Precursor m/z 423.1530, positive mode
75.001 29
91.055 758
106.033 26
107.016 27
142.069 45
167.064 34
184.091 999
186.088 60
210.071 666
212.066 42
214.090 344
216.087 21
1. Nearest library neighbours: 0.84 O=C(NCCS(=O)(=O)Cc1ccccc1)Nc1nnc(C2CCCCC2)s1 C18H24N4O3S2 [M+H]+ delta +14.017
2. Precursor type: [M+H]+
3. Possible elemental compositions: C16H27N2O9P (+0.7 ppm), C19H26N4O3S2 (+2.6 ppm), C24H20F2N2O3 (+3.6 ppm), C20H24F5O2P (+5.5 ppm), C16H27F4O6P (-5.7 ppm); 205 CHNOPSFCl formulas within 10 ppm
4. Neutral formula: C19H26N4O3S2
5. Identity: 3-(5-cyclohexyl-1,3,4-thiadiazol-2-yl)-1-(3-phenylmethanesulfonylpropyl)urea
6. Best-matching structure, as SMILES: O=S(=O)(CCCNC(=O)Nc1nnc(C2CCCCC2)s1)Cc1ccccc1
7. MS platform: Bruker timsTOF Pro 2
8. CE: 40 eV
9. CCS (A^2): 202.6
